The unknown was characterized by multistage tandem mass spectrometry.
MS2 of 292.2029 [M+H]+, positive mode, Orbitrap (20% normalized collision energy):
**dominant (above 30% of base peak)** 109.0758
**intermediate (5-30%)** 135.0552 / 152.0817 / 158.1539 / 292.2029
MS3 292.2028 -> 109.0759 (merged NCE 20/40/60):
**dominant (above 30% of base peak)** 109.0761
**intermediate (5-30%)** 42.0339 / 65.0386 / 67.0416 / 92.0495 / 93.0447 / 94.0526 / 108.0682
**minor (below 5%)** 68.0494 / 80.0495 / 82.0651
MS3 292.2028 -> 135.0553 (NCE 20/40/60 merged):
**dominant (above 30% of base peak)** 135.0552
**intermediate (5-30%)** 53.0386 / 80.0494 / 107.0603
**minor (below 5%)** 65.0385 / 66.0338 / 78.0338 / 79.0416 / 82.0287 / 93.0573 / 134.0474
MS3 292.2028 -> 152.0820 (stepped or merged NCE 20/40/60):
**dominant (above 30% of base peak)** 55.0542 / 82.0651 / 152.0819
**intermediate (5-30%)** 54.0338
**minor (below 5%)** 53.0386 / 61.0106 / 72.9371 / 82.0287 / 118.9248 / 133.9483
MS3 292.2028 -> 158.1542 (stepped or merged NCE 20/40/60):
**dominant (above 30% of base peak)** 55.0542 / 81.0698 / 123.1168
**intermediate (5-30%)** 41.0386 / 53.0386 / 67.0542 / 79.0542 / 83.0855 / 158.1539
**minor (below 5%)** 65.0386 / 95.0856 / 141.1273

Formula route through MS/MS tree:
C16H26N3O2+ -(C10H17NO2)-> C6H9N2+
C16H26N3O2+ -(C9H19NO)-> C7H7N2O+
C16H26N3O2+ -(C9H16O)-> C7H10N3O+
C16H26N3O2+ -(C7H6N2O)-> C9H20NO+
formula	C16H25N3O2
smiles	Cc1cnccc1NC(=O)NC(C)(CO)C1CCCCC1
